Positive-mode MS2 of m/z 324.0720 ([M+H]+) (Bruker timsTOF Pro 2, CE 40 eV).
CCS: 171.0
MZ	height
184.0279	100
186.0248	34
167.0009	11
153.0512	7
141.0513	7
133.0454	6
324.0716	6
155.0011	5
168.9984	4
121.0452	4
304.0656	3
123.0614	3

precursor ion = C15H13ClF2N3O+
formula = C15H12ClF2N3O
groups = amide; benzene ring; pyridine; aryl fluoride; aryl chloride
smiles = NC(=O)c1cnc(N2CCc3c(F)ccc(F)c3C2)c(Cl)c1
